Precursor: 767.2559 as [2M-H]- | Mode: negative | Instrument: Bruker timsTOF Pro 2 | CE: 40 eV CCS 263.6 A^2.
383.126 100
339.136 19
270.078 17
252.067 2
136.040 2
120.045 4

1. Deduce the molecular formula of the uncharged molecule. C20H20N2O6
2. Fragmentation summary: 383.126 C20H19N2O6-, 339.136 C19H19N2O4-, 120.045 C7H6NO-
3. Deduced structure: NC(=O)c1ccccc1OCc1cccc(C(=O)N2CCOCC2C(=O)O)c1
